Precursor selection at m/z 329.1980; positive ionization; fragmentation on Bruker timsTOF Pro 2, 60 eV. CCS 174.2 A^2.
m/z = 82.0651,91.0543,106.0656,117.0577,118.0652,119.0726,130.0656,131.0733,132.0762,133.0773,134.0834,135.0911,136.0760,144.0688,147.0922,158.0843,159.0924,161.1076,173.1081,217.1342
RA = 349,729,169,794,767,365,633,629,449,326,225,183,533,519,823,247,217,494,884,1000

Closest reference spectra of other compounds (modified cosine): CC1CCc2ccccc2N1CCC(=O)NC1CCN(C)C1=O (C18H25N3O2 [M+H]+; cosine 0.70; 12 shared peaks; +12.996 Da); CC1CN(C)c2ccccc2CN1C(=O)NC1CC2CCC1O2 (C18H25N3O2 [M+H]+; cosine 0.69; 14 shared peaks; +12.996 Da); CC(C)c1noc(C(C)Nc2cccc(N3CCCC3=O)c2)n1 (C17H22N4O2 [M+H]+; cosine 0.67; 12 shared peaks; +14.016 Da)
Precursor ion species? [M+H]+
State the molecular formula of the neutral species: C18H24N4O2
Annotate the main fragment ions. 217.1342 C13H17N2O+, 173.1081 C11H13N2+, 147.0922 C9H11N2+, 118.0652 C8H8N+, 117.0577 C8H7N+
Predicted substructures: lactam; aniline nitrogen; benzene ring
Molecular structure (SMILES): CC(C)c1noc(C(C)Nc2cccc(N3CCCCC3=O)c2)n1
